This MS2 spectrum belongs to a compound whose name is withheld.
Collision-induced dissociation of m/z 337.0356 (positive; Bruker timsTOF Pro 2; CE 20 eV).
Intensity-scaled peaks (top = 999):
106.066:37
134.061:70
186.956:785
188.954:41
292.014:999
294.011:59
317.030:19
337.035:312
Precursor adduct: [M+H]+. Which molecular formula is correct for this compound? C15H14BrFN2O. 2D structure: NC(=O)C(NCc1ccc(F)cc1Br)c1ccccc1.
